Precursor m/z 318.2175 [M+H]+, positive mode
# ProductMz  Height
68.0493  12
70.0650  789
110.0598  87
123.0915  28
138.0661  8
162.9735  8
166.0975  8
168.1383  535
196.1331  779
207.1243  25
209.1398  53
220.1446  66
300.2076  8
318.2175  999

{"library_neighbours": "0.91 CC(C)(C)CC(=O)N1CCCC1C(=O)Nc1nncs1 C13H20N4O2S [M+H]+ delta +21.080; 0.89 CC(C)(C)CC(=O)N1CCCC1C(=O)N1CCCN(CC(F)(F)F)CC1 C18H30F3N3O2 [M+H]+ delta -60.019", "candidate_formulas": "C18H27N3O2 (-0.3 ppm), C8H25F2N9O2 (+0.9 ppm), C11H27N9S (-2.5 ppm), C15H28FN3O3 (-3.9 ppm); 7 CHNOPSFCl formulas within 5 ppm", "formula": "C18H27N3O2", "precursor_ion": "C18H28N3O2+", "fragments": "220.1446 C12H18N3O+; 196.1331 C11H18NO2+; 168.1383 C10H18NO+; 110.0598 C6H8NO+; 70.0650 C4H8N+", "groups": "amide; pyridine; pyrrolidine", "smiles": "CCc1cccnc1NC(=O)C1CCCN1C(=O)CC(C)(C)C", "instrument": "Orbitrap ID-X", "collision_energy": "NCE 20%"}
